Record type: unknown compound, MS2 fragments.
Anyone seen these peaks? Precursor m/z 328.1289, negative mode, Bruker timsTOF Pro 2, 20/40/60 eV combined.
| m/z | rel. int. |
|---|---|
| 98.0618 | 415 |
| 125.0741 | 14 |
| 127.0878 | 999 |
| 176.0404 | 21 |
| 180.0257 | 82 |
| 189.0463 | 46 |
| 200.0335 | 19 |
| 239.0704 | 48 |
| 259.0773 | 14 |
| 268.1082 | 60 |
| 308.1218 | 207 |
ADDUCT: [M-H]-
NEUTRAL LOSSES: FH (hydrogen fluoride) to 308.1218
FORMULA: C15H18F3N3O2
SMILES: CCNC(=O)C1CN(C(=O)NC(c2ccccc2)C(F)(F)F)C1
